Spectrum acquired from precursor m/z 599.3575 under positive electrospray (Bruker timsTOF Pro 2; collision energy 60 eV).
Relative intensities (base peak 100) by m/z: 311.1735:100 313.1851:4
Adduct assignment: [2M+Na]+. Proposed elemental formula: C17H24N2O2. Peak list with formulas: 311.1735 C17H24N2NaO2+.
